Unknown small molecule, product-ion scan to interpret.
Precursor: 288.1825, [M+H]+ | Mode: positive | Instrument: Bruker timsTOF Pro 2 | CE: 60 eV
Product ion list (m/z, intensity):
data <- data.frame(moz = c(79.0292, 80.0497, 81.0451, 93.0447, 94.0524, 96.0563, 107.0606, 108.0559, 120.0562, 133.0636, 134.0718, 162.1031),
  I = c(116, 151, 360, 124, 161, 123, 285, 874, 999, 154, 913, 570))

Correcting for [M+H]+, the parent compound comes out at 288.1825 - 1.0073 = 287.1752 Da.
Within 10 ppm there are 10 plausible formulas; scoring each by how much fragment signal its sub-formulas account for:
C12H22FN5O2 -1.8 ppm, 45%
C15H21N5O +2.1 ppm, 100%
C13H26N3O2P -3.6 ppm, 45%
C12H25N5OS -9.6 ppm, 45%
Fragment-based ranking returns C15H21N5O; error = +2.1 ppm, RDBE = 8.
Fragments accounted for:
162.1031 C9H12N3+, loss of C6H10N2O
134.0718 C7H8N3+, loss of C8H14N2O
120.0562 C6H6N3+, loss of C9H16N2O
108.0559 C5H6N3+, loss of C10H16N2O
81.0451 C4H5N2+, loss of C11H17N3O
These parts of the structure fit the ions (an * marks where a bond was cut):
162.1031 *C1CCCN(c2cccnn2)C1
81.0451 *c1cccnn1
The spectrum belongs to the C15H21N5O compound Cc1cc(CN(C)C2CCCN(c3cccnn3)C2)on1.
